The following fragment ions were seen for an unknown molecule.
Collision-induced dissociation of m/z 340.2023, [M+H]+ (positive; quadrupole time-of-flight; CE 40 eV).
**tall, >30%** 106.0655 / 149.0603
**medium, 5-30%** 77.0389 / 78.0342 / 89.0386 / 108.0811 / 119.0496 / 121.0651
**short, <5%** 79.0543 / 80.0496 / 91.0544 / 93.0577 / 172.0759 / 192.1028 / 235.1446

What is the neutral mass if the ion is [M+H]+? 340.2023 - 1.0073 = 339.1950 Da.
There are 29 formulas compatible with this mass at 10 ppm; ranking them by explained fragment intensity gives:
C13H25N9S -1.0 ppm, 100%
C20H25N3O2 +1.0 ppm, 100%
C15H26ClN7 +3.5 ppm, 100%
No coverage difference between C20H25N3O2 and C13H25N9S was observed; formula = C20H25N3O2 (+1.0 ppm, RDBE 10).
Can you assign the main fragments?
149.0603 C9H9O2+, loss of C11H17N3
121.0651 C8H9O+, loss of C12H17N3O
119.0496 C8H7O+, loss of C12H19N3O
108.0811 C7H10N+, loss of C13H16N2O2
106.0655 C7H8N+, loss of C13H18N2O2
89.0386 C7H5+, loss of C13H21N3O2
78.0342 C5H4N+, loss of C15H22N2O2
Substructure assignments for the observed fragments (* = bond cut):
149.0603 *C(=O)c1cccc(COC)c1
121.0651 *c1cccc(COC)c1
119.0496 *c1cccc(COC)c1
108.0811 *C(C)c1cccnc1
The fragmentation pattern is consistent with COCc1cccc(C(=O)N2CCN(C(C)c3cccnc3)CC2)c1, formula C20H25N3O2.
